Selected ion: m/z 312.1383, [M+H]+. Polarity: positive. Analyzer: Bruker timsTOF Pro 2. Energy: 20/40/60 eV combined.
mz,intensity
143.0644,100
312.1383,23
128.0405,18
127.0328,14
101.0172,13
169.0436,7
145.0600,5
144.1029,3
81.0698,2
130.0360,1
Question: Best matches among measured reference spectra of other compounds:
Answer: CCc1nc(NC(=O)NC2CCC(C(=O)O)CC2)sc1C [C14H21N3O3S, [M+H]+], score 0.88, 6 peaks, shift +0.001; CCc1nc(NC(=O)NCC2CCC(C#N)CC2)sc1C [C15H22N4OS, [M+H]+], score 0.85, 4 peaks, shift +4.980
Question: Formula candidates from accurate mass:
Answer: C14H21N3O3S (+2.1 ppm), C11H19F6NO2 (-3.1 ppm), C12H26NO4PS (-3.2 ppm), C9H19F2N7OS (-9.5 ppm), C12H20F3N3OS (+10.0 ppm); 34 CHNOPSFCl formulas within 10 ppm
Question: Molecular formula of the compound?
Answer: C14H21N3O3S
Question: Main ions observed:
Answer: 143.0644 C6H11N2S+; 128.0405 C5H8N2S+; 127.0328 C5H7N2S+
Question: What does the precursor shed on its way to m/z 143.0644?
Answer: C8H11NO3
Question: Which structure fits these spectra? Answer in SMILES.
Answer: CC(C)c1cnc(NC(=O)NC2CCC(C(=O)O)CC2)s1
